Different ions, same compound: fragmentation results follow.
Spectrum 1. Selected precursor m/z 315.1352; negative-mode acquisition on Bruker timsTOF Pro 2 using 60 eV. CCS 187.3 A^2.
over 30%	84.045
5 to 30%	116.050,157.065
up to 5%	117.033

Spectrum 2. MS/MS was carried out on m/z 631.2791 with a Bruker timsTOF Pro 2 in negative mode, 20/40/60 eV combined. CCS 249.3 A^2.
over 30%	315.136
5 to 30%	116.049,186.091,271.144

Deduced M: 316.1425 from 315.1352 as [M-H]-; 316.1432 from 631.2791 as [2M-H]-.
Question: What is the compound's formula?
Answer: C17H20N2O4
Question: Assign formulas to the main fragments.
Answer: from the [M-H]- precursor, 157.065 C11H9O-; 116.050 C8H6N-; 84.045 C4H6NO-
Question: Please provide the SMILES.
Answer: O=C1CCCN1Cc1ccccc1CNC(=O)C1(C(=O)O)CC1
